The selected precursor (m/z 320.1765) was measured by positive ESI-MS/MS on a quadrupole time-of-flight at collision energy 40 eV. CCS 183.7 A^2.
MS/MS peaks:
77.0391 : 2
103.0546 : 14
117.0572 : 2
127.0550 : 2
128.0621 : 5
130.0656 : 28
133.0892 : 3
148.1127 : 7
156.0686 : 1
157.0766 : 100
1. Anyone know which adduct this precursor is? [M+H]+
2. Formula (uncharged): C20H21N3O
3. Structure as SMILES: CCc1cccc(C)c1NC(=O)Cn1cc(-c2ccccc2)cn1
